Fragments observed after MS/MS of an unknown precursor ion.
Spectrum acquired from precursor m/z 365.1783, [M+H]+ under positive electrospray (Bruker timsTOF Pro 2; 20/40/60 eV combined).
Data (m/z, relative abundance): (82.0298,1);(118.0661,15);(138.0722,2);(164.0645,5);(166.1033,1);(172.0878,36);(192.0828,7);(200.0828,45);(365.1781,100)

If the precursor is [M+H]+, then M = 365.1783 - 1.0073 = 364.1710 Da.
Of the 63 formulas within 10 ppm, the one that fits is C21H21FN4O (+3.0 ppm, RDBE 13).
Explaining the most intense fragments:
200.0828 C11H10N3O+, loss of C10H12FN
192.0828 C11H11FNO+, loss of C10H11N3
Proposed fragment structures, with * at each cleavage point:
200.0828 *C(=O)Cc1nnc(-c2ccccc2)n1C
192.0828 *C(=O)N1CCCc2c(F)ccc(C)c21
Everything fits Cc1ccc(F)c2c1N(C(=O)Cc1nnc(-c3ccccc3)n1C)CCC2, a C21H21FN4O molecule.
